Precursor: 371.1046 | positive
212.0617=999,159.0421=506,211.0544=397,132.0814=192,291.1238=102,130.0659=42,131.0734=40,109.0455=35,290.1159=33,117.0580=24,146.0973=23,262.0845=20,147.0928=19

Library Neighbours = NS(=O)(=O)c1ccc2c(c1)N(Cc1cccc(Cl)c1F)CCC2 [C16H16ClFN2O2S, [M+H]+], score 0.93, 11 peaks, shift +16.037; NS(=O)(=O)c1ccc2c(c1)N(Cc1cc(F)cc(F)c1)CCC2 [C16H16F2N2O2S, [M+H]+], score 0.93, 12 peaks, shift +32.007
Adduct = [M+H]+
Formula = C17H17F3N2O2S
Precursor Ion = C17H18F3N2O2S+
Fragments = 291.1238 C17H16F3N+; 212.0617 C9H12N2O2S+; 159.0421 C8H6F3+
Groups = aniline nitrogen; sulfonamide; benzene ring; trifluoromethyl
Smiles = NS(=O)(=O)c1ccc2c(c1)N(Cc1ccccc1C(F)(F)F)CCC2
Instrument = Bruker timsTOF Pro 2
Collision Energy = 40 eV
Ccs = 174.7
